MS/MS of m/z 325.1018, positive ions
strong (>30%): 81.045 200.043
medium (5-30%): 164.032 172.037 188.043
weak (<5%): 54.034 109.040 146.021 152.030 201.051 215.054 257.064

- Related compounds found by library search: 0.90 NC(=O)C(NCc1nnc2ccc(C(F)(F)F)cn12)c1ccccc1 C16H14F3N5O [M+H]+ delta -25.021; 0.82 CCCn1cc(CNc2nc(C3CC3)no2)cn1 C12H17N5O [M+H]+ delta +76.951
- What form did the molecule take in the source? [M+H]+
- Which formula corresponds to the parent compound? C13H11F3N6O
- Precursor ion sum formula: C13H12F3N6O+
- Major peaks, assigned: 200.043 C8H5F3N3+; 188.043 C7H5F3N3+; 81.045 C4H5N2+
- 2D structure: O=C(Cn1ccnc1)NCc1nnc2cc(C(F)(F)F)ccn12
- Instrument: Orbitrap ID-X
- Collision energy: NCE 60
